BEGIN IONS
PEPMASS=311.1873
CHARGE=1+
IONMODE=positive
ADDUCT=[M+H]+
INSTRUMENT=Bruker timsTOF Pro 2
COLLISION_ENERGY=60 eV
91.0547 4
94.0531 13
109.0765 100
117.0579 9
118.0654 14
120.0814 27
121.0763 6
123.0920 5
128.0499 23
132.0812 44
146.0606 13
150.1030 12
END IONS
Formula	C18H22N4O
Smiles	N1(CCC(=O)N2CCc3ccccc32)CCc2c(ncn2C)C1
